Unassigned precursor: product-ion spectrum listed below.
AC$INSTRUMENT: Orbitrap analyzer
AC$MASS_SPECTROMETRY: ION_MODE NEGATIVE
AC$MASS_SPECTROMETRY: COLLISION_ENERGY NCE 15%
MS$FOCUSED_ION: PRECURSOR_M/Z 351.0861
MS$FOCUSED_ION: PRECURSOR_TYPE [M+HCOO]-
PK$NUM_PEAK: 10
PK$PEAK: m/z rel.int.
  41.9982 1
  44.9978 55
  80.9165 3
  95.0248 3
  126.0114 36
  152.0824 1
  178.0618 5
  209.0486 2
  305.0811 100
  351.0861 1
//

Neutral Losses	CH2O2 (formic acid from the adduct) to 305.0811
Formula	C14H15ClN4O2
Rdbe	9
Smiles	O=C(NCCCn1ncccc1=O)Nc1ccc(Cl)cc1
